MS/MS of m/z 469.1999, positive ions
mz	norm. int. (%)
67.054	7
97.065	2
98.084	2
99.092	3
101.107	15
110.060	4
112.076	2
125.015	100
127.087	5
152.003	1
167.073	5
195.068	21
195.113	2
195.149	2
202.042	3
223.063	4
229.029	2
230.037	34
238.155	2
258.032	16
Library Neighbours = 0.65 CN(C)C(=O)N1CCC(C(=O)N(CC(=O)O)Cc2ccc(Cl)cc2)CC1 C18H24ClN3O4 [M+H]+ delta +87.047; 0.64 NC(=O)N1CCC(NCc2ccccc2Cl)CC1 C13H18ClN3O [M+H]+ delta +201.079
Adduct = [M+H]+
Formula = C25H29ClN4O3
Precursor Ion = C25H30ClN4O3+
Fragments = 258.032 C14H9ClNO2+, 230.037 C13H9ClNO+, 125.015 C7H6Cl+
Diagnostic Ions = 125.015 = chlorobenzyl
Rdbe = 13
Name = 1-(1-{4-[(4-CHLOROPHENYL)METHYL]-4H-FURO[3,2-B]PYRROLE-5-CARBONYL}PIPERIDINE-4-CARBONYL)-4-METHYLPIPERAZINE
Smiles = c1c(C(=O)N2CCC(C(=O)N3CCN(C)CC3)CC2)n(Cc2ccc(Cl)cc2)c2ccoc12
Instrument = Orbitrap ID-X
Collision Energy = NCE 60%
